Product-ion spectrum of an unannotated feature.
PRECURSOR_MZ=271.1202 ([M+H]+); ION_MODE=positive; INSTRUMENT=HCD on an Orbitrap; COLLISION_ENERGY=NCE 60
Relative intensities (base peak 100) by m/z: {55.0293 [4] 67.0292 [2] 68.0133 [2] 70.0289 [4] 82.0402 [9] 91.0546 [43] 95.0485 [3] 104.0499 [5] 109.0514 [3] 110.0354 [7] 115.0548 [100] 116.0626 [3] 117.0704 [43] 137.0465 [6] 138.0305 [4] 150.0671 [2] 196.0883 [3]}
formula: C14H14N4O2
smiles: O=C(NO)c1cnc(NC2(c3ccccc3)CC2)nc1
